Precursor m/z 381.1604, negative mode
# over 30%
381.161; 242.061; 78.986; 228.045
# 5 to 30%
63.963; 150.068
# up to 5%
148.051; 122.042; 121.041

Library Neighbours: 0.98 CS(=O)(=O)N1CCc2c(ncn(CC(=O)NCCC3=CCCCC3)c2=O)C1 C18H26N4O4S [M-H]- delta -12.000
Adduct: [M-H]-
Candidate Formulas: C17H26N4O4S (+0.5 ppm), C19H24F2N2O4 (-7.2 ppm), C17H27ClN6S (-7.8 ppm); 90 CHNOPSFCl formulas within 10 ppm
Formula: C17H26N4O4S
Groups: amide, sulfonamide, pyrimidine
Smiles: CC1CCCCC1NC(=O)Cn1cnc2c(c1=O)CCN(S(C)(=O)=O)C2
Name: 2-{7-methanesulfonyl-4-oxo-3H,4H,5H,6H,7H,8H-pyrido[3,4-d]pyrimidin-3-yl}-N-(2-methylcyclohexyl)acetamide
Instrument: Bruker timsTOF Pro 2
Collision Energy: 20/40/60 eV combined
Ccs: 190.0
